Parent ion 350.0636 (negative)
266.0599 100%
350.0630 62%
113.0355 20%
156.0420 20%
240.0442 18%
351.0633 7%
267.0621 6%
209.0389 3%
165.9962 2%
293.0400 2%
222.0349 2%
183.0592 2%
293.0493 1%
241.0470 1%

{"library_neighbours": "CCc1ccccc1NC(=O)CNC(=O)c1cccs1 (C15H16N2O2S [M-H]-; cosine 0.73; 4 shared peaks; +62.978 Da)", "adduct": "[M-H]-", "formula": "C15H17N3O3S2", "fragments": "266.0599 C11H12N3O3S-, 240.0442 C9H10N3O3S-, 209.0389 C9H9N2O2S-, 156.0420 C5H6N3O3-, 113.0355 C4H5N2O2-", "groups": "amide; thiophene", "smiles": "O=C(CNC(=O)CNC(=O)c1cccs1)NCCc1cccs1", "instrument": "Bruker timsTOF Pro 2", "collision_energy": "20 eV", "ccs": "180.1"}
